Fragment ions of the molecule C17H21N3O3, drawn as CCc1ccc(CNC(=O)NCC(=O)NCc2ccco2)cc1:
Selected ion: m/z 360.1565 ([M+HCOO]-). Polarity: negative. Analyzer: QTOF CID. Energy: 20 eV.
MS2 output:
strong (>30%): 314.1511 153.0669
medium (5-30%): 179.0458
